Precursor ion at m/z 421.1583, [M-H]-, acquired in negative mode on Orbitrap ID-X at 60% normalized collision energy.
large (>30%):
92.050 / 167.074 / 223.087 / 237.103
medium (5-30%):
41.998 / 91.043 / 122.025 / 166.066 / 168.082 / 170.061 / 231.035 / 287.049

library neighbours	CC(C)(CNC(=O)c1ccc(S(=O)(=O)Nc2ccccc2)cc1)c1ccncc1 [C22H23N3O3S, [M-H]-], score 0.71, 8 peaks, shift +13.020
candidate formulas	C21H30ClF3OS (-0.5 ppm), C24H26N2O3S (-2.0 ppm), C16H34Cl2FN2O3P (-2.9 ppm), C15H25F2N6O4P (+3.0 ppm), C13H31FN4O6S2 (-3.1 ppm); 88 CHNOPSFCl formulas within 5 ppm
formula	C24H26N2O3S
fragments	287.049 C14H11N2O3S-, 231.035 C12H9NO2S-, 168.082 C12H10N-, 92.050 C6H6N-, 91.043 C6H5N-, 41.998 CNO-
diagnostic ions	41.998 = cyanate
groups	amide, aniline nitrogen, sulfonamide, benzene ring
smiles	c1ccccc1NS(=O)(=O)c1ccc(C(=O)N(CCCC)Cc2ccccc2)cc1
